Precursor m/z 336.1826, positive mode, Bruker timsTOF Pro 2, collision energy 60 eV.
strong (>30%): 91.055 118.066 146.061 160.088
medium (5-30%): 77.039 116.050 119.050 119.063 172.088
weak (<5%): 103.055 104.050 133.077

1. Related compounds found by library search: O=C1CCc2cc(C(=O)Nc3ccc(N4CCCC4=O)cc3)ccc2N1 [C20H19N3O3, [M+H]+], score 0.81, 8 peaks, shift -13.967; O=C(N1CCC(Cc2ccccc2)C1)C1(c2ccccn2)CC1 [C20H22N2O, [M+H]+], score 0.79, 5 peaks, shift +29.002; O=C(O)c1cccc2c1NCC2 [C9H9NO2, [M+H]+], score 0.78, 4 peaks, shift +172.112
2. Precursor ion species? [M+H]+
3. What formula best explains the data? C19H21N5O
4. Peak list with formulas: 172.088 C10H10N3+; 160.088 C9H10N3+; 146.061 C9H8NO+; 119.050 C8H7O+; 118.066 C8H8N+; 116.050 C8H6N+; 91.055 C7H7+; 77.039 C6H5+
5. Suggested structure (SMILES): CNC(=O)c1cc(C)ccc1NCc1nnc(-c2ccccc2)n1C
